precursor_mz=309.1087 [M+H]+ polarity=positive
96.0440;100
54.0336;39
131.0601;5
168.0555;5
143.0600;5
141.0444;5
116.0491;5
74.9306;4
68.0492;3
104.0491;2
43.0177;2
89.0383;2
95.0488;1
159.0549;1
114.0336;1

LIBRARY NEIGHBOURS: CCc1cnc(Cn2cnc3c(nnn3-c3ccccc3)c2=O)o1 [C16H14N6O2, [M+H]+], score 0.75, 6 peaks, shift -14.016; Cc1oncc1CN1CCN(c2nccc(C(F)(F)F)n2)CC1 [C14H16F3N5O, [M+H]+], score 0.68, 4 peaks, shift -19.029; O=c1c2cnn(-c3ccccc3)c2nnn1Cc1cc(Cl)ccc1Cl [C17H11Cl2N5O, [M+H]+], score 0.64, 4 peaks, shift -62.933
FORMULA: C15H12N6O2
SMILES: C(c1ncc(C)o1)n1cnc2c(nnn2-c2ccccc2)c1=O
INSTRUMENT: Orbitrap ID-X
COLLISION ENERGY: NCE 60%
